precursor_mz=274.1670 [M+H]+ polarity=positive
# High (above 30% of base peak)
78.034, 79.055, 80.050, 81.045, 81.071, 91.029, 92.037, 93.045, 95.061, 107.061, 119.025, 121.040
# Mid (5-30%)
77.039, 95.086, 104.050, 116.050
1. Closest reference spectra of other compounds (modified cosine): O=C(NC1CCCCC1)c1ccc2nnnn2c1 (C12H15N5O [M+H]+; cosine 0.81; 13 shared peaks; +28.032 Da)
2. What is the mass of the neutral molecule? 273.1590
3. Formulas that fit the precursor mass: C14H19N5O (+2.8 ppm), C12H24N3O2P (-3.3 ppm), C14H27NS2 (+4.5 ppm); 10 CHNOPSFCl formulas within 10 ppm
4. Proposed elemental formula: C14H19N5O
5. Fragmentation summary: 95.086 C7H11+, 81.071 C6H9+, 80.050 C5H6N+, 79.055 C6H7+, 78.034 C5H4N+
6. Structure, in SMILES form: C1(C)(C)CCC(NC(=O)c2ccc3nnnn3c2)CC1
7. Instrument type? Bruker timsTOF Pro 2
8. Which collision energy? 60 eV
9. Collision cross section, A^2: 177.1
